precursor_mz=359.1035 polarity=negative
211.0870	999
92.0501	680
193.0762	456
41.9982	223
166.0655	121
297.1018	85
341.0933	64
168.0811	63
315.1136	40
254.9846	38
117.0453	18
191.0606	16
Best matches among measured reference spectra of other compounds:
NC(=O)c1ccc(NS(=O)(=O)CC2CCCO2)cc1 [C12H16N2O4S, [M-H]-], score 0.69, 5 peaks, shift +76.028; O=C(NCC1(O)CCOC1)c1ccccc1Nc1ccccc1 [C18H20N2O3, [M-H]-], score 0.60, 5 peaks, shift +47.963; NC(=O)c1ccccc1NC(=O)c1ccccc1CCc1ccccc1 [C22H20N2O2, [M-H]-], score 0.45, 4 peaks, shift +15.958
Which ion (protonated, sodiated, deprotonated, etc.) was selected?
[M-H]-
Possible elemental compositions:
C21H16N2O4 (-0.6 ppm), C11H20ClF3N6S (-0.8 ppm), C22H17FN2S (+3.1 ppm), C10H19ClF2N6O4 (-4.6 ppm); 57 CHNOPSFCl formulas within 5 ppm
What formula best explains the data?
C21H16N2O4
Which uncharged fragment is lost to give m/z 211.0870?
C8H4O3
Compound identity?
2-{[2-(anilinocarbonyl)anilino]carbonyl}benzoic acid
Can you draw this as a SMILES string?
O=C(Nc1ccccc1)c1ccccc1NC(=O)c1ccccc1C(=O)O
Which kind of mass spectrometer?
Orbitrap ID-X, MSn scans merged into one pseudo-MS2
Which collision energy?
stepped or merged NCE 15/20/40/60
